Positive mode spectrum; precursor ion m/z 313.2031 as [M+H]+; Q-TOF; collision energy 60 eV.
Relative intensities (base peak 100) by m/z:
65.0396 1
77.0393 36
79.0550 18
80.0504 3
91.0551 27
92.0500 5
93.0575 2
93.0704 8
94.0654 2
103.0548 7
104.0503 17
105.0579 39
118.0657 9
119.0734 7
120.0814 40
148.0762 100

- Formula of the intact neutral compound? C18H24N4O
- Proposed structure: CN(C)c1ccc(C(=O)N2CCC(Cc3ncc[nH]3)CC2)cc1
